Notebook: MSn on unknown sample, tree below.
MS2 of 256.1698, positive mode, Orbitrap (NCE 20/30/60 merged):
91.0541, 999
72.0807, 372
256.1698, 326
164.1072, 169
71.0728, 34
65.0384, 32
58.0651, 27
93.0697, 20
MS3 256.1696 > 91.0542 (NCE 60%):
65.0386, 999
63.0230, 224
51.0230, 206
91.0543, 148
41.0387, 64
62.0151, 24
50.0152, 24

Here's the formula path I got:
C17H22NO+ -(C10H15NO)-> C7H7+
Which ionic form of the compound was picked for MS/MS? [M]+. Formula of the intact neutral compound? C17H22NO+. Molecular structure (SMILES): c1ccccc1OCC[N+](C)(C)Cc1ccccc1. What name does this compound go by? Bephenium.
